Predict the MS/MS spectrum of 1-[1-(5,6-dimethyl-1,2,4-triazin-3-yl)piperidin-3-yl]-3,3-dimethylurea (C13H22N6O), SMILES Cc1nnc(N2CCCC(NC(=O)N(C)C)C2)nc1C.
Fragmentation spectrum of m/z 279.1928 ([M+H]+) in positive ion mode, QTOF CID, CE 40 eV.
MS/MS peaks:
mz,intensity,formula
72.045,52,C3H6NO+
81.045,63,C4H5N2+
82.065,22,C5H8N+
109.076,74,C6H9N2+
110.072,49,C5H8N3+
121.076,27,C7H9N2+
122.072,30,C6H8N3+
137.083,269,C6H9N4+
163.098,782,C8H11N4+
191.130,999,C10H15N4+
234.135,625,C11H16N5O+
